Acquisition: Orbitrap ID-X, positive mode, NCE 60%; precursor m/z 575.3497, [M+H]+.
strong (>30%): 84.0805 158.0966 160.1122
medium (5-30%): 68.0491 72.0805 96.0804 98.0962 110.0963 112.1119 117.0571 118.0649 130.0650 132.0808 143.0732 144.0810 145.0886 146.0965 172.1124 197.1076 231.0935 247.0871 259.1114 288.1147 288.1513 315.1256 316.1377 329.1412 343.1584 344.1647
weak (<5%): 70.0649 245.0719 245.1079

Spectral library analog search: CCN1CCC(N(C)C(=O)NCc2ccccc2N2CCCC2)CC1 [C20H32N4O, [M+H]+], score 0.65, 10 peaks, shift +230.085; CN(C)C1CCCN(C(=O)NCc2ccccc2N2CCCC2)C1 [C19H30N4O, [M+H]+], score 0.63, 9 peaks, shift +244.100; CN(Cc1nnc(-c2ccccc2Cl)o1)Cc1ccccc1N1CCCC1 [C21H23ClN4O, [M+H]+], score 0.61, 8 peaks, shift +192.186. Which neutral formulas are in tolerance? C33H51FN2OS2 (-0.5 ppm), C36H42N6O (+0.7 ppm), C23H49F2N6O6P (+0.9 ppm), C26H49F3N2O8 (-2.9 ppm), C38H51ClS (+4.2 ppm); 119 CHNOPSFCl formulas within 5 ppm. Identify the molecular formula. C36H42N6O. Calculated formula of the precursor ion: C36H43N6O+. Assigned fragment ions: 344.1647 C21H20N4O+, 315.1256 C19H15N4O+, 160.1122 C11H14N+, 158.0966 C11H12N+, 143.0732 C10H9N+, 110.0963 C7H12N+, 84.0805 C5H10N+, 72.0805 C4H10N+. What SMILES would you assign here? C(CN1CCN(c2ccccc2-c2cc(C#N)cc(C(=O)NCCCN3CCCC3)c2)CC1)n1cc(C)c2ccccc21.
